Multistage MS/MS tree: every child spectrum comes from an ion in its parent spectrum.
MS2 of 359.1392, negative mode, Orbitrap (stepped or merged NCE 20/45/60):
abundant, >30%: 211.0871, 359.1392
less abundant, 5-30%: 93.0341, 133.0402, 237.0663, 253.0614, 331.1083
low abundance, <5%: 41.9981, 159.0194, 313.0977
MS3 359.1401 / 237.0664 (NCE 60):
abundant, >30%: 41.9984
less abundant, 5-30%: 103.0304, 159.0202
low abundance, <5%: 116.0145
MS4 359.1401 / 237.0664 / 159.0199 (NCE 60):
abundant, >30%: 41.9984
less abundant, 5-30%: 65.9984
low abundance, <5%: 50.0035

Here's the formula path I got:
C22H19N2O3-, minus C8H10O gives C14H9N2O2-, minus C6H6 gives C8H3N2O2-
Selected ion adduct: [M-H]-. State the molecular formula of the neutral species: C22H20N2O3. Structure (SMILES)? c1c(NC(=O)c2ccccc2)cccc1NC(=O)c1ccccc1OCC.
